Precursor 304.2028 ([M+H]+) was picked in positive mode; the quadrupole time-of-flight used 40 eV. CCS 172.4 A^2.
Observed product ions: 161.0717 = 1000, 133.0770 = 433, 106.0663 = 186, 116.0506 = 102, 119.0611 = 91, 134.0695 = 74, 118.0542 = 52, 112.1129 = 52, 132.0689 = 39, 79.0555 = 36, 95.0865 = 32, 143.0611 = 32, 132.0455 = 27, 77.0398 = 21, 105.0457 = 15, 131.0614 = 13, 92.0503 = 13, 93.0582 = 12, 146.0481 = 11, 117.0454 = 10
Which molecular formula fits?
C17H25N3O2
Best-matching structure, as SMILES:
COC1(CNCc2c[nH]nc2-c2ccc(C)o2)CCCCC1
